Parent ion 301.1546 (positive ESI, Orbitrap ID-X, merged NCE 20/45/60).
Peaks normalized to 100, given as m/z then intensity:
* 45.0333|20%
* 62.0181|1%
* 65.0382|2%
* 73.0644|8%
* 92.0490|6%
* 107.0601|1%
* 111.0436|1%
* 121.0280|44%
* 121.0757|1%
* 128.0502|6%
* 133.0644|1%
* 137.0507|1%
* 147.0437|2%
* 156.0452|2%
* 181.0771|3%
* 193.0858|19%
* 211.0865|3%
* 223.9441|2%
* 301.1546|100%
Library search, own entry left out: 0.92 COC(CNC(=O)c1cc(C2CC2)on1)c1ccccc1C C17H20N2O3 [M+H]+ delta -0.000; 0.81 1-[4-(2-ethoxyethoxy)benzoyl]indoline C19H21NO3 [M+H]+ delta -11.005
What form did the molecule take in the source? [M+H]+
Possible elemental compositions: C17H20N2O3 (-0.2 ppm), C14H24ClF3O (+1.8 ppm), C9H24N4O5S (+1.9 ppm), C10H20N8OS (-2.5 ppm), C12H21ClN6O (+2.6 ppm); 16 CHNOPSFCl formulas within 5 ppm
Formula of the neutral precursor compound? C17H20N2O3
Elucidated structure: CCOCCOc1ccc(C(=O)NCc2cccnc2)cc1
